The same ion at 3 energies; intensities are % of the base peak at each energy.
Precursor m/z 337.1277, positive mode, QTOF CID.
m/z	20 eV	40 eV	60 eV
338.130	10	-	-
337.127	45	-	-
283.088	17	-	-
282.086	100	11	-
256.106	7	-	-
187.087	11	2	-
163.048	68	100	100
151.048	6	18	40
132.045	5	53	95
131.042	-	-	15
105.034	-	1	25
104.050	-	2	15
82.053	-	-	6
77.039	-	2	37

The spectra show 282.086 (C13H11F3N3O+) as the strongest signal at low energy, with 163.048 (C6H6F3N2+) taking its place at high energy.
adduct: [M+H]+
formula: C16H15F3N4O
smiles: C#CCNC(=O)c1ccccc1NCc1nccn1CC(F)(F)F
